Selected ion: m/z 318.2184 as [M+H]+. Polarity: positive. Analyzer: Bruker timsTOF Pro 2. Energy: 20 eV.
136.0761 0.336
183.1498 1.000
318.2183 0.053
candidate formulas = C15H28FN3O3 (-1.1 ppm), C18H27N3O2 (+2.5 ppm), C16H32NO3P (-2.7 ppm), C13H27F4N3O (+6.6 ppm), C15H31N3O2S (-8.1 ppm); 12 CHNOPSFCl formulas within 10 ppm
formula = C18H27N3O2
fragments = 183.1498 C10H19N2O+, 136.0761 C8H10NO+
name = 1'-[2-(propan-2-yl)-1H-pyrrole-3-carbonyl]-[1,3'-bipiperidin]-2-one
smiles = CC(C)c1[nH]ccc1C(=O)N1CCCC(N2CCCCC2=O)C1
